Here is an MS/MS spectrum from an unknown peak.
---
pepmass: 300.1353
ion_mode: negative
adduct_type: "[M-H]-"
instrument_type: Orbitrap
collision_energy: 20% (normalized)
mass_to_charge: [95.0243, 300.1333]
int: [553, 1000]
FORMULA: C16H19N3O3
SMILES: O(C)c1ncc(C(=O)NCc2ccc(OCCC)cc2)cn1
NAME: 2-METHOXY-N-[(4-PROPOXYPHENYL)METHYL]PYRIMIDINE-5-CARBOXAMIDE
